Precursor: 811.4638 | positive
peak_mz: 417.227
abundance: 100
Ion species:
[2M+Na]+
Neutral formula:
C23H30N4O2
Product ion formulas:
417.227 C23H30N4NaO2+
Instrument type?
Bruker timsTOF Pro 2
Energy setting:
40 eV
Collision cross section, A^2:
273.2
